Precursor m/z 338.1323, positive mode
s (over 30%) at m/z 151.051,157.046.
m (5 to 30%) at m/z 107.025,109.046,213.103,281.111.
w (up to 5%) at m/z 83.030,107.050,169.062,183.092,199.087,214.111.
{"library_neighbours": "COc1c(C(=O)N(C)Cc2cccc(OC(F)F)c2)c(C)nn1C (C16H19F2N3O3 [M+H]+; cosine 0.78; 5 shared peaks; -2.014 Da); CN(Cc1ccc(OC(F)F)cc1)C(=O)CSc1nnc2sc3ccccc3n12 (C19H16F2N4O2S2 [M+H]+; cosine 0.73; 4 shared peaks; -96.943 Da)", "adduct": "[M+H]+", "formula": "C16H17F2N3O3", "precursor_ion": "C16H18F2N3O3+", "fragments": "157.046 C8H7F2O+", "smiles": "CN(Cc1cccc(OC(F)F)c1)C(=O)c1cn2c(n1)COCC2", "instrument": "Bruker timsTOF Pro 2", "collision_energy": "40 eV"}
